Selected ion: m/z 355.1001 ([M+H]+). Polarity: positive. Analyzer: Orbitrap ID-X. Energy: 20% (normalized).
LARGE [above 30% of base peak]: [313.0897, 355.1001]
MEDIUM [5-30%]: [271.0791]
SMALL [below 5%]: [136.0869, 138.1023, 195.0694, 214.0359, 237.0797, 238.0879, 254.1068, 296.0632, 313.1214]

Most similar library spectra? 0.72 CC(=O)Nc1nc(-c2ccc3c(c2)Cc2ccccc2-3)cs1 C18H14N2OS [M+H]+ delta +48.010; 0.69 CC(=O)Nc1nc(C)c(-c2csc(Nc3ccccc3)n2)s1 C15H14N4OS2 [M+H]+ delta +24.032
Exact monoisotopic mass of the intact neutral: 354.0933
Possible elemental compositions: C13H18N6O2S2 (-1.2 ppm), C19H16FN2O2P (-1.5 ppm), C8H18F3N4O6P (+3.4 ppm), C21H19FS2 (+4.5 ppm); 61 CHNOPSFCl formulas within 5 ppm
Based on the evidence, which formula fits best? C13H18N6O2S2
Which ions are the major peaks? 313.0897 C11H17N6OS2+, 296.0632 C11H14N5OS2+, 271.0791 C9H15N6S2+
Putative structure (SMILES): n1nc(NC(C)=O)sc1CCCCCc1nnc(NC(C)=O)s1
